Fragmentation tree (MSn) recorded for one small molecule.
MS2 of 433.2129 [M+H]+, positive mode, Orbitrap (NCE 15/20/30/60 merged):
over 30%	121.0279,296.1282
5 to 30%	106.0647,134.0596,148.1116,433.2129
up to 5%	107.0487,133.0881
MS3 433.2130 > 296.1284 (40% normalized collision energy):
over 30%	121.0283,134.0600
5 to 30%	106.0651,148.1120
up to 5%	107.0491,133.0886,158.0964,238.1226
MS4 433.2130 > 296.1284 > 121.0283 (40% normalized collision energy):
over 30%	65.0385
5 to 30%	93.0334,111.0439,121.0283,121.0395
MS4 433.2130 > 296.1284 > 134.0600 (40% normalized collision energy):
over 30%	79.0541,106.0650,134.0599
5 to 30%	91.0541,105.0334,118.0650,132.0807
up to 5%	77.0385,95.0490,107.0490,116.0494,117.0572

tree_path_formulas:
C26H29N2O4+ -(C8H11NO)-> C18H18NO3+ -(C11H13NO)-> C7H5O2+
C26H29N2O4+ -(C8H11NO)-> C18H18NO3+ -(C10H10O2)-> C8H8NO+
Formula: C26H28N2O4
Smiles: C(=O)(Nc1ccccc1OCC)c1ccc(OCC(=O)Nc2ccccc2C(C)C)cc1
